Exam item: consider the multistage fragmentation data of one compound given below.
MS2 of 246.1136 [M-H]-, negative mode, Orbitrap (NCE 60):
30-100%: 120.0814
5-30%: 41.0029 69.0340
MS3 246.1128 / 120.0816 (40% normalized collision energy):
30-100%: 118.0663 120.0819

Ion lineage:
C14H16NO3-, minus C6H6O3 gives C8H10N-
Formula: C14H17NO3
Smiles: Cc1ccc(N2CC(C(=O)O)CCC2=O)cc1C
